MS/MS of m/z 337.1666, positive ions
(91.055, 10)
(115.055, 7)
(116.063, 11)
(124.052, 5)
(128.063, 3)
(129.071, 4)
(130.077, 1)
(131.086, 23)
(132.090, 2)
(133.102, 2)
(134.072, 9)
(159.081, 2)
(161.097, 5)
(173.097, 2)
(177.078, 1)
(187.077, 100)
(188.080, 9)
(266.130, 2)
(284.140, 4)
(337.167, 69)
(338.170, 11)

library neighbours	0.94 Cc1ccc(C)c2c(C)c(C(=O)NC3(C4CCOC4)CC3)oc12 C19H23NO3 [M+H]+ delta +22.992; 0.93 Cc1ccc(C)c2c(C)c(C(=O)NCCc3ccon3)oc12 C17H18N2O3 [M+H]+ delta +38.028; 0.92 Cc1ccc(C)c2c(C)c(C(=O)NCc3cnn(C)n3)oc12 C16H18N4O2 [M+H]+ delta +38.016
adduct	[M+H]+
formula	C19H20N4O2
rdbe	12
groups	amide; nitrile; benzene ring; furan; pyrazole
smiles	Cc1cc(NC(=O)c2oc3c(C)ccc(C)c3c2C)n(CCC#N)n1
instrument	Bruker timsTOF Pro 2
collision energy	stepped 20/40/60 eV
ccs	187.7
